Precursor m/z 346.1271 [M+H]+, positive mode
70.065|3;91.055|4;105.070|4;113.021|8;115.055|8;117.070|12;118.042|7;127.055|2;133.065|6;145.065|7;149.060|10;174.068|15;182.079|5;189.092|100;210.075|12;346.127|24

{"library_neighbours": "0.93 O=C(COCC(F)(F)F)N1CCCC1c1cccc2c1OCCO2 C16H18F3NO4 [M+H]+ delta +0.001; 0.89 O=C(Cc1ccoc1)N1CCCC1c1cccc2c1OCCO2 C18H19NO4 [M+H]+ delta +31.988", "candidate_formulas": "C16H18F3NO4 (+3.0 ppm), C14H18ClF2N5O (+8.8 ppm), C16H24ClNO3S (+9.5 ppm); 67 CHNOPSFCl formulas within 10 ppm", "formula": "C16H18F3NO4", "precursor_ion": "C16H19F3NO4+", "fragments": "210.075 C8H11F3NO2+; 149.060 C9H9O2+; 145.065 C10H9O+; 117.070 C9H9+; 113.021 C3H4F3O+", "smiles": "O(CC(=O)N1CCCC1c1ccc2c(c1)OCCO2)CC(F)(F)F", "instrument": "Bruker timsTOF Pro 2", "collision_energy": "20/40/60 eV combined", "ccs": "172.5"}
